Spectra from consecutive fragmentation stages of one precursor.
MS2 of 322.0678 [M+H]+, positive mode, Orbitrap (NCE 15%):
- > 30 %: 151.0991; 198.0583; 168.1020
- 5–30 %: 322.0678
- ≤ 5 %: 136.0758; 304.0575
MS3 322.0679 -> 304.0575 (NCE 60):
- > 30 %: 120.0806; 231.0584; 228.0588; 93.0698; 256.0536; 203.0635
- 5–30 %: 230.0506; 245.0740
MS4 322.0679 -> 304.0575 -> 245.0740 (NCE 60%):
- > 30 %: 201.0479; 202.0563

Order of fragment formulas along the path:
C14H16N3O2S2+ -(H2O)-> C14H14N3OS2+ -(CHNS)-> C13H13N2OS+
FORMULA	C14H15N3O2S2
SMILES	c1(C)cnc(C[S+]([O-])c2nc3sccc3[nH]2)c(C)c1OC
